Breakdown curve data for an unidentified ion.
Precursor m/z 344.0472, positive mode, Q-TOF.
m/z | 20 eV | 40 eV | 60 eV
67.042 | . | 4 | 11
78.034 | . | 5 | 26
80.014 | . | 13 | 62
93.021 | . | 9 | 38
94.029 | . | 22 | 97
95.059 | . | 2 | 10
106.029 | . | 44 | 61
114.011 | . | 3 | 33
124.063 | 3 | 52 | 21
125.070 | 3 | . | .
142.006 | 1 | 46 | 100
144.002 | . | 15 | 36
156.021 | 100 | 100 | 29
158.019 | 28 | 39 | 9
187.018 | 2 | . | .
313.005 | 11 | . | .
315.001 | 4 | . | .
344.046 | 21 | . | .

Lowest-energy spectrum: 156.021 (C7H7ClNO+) on top. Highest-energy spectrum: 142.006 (C6H5ClNO+) on top.
{"adduct": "[M+H]+", "formula": "C13H14ClN3O4S", "smiles": "CNC(=O)c1cc(S(=O)(=O)Nc2ccc(OC)c(Cl)c2)c[nH]1"}
